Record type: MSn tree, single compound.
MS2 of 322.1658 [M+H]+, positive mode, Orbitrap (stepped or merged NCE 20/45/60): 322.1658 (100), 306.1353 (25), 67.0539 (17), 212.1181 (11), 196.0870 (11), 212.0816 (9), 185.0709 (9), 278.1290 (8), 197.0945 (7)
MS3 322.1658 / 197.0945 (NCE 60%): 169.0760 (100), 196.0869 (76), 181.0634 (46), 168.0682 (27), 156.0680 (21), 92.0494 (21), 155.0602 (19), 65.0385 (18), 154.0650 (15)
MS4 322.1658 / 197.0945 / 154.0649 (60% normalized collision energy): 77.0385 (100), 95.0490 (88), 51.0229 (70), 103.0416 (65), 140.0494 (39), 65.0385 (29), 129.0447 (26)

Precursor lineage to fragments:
C18H20N5O+, minus C6H9N2O gives C12H11N3+, minus CH3N2 gives C11H8N+
1. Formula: C18H19N5O
2. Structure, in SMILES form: Cc1ccc(Oc2ccc(Nc3cc(C(C)C)ncn3)cc2)nn1
